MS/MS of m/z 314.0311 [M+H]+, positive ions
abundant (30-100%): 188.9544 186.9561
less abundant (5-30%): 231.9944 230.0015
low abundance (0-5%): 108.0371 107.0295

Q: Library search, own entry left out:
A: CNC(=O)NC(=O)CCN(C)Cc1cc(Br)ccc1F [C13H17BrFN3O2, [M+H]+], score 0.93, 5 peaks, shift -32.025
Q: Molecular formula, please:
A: C12H13BrFN3O
Q: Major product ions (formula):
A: 186.9561 C7H5BrF+
Q: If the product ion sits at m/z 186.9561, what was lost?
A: C5H9N3O
Q: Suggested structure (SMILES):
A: Cc1nnc(CN(C)Cc2cc(F)ccc2Br)o1
Q: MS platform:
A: Bruker timsTOF Pro 2
Q: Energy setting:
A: 40 eV
Q: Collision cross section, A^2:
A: 157.8
